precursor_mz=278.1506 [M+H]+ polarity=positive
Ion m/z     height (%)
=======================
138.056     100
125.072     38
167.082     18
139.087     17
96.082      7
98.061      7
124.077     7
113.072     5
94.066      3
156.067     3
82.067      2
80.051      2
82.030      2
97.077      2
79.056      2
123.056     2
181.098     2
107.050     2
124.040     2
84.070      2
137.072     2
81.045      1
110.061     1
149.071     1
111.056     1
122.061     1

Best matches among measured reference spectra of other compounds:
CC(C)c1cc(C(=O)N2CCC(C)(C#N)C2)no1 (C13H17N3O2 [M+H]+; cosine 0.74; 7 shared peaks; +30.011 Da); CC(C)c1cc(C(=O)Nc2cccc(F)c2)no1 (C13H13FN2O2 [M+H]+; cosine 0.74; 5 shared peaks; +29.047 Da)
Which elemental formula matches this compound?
C14H19N3O3
Give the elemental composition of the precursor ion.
C14H20N3O3+
Identify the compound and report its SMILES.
CC(C)c1cc(C(=O)N2CCN3C(=O)CCC3C2)no1
Which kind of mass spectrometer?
Bruker timsTOF Pro 2
Collision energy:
40 eV
Collision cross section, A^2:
169.6
